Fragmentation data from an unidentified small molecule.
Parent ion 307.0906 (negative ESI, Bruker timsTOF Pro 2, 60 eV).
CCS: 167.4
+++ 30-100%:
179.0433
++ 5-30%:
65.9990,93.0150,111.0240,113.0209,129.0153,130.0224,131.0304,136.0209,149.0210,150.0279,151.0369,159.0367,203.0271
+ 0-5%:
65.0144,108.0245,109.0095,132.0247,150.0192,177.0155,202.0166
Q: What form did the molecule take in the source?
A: [M-H]-
Q: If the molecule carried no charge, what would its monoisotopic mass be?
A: 308.0972
Q: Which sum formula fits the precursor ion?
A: C15H13F2N2O3-
Q: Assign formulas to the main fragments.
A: 179.0433 C9H5F2N2-, 113.0209 C6H3F2-, 93.0150 C6H2F-
Q: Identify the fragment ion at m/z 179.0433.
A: C9H5F2N2-
Q: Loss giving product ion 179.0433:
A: C6H8O3
Q: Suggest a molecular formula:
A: C15H14F2N2O3
Q: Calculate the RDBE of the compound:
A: 9
Q: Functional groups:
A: ester, benzene ring, pyrazole, aryl fluoride
Q: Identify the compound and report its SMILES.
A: C1COCCC1OC(=O)c1c[nH]nc1-c1c(F)cccc1F
